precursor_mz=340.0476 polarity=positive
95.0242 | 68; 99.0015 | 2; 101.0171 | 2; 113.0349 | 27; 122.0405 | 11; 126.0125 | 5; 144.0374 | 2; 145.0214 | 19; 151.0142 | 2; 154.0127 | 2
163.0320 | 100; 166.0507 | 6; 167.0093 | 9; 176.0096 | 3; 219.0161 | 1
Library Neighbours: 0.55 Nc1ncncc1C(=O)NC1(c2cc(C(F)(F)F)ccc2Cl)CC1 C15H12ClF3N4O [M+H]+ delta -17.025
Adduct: [M+H]+
Neutral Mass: 339.0402
Formula: C13H8F3N5OS
Fragments: 163.0320 C8H7N2S+, 145.0214 C5H3F2N2O+, 95.0242 C4H3N2O+
Rdbe: 11
Smiles: O=C(Nc1nc(-c2ccc(F)cc2)ns1)c1ccn(C(F)F)n1
Instrument: Orbitrap ID-X
Collision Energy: NCE 60
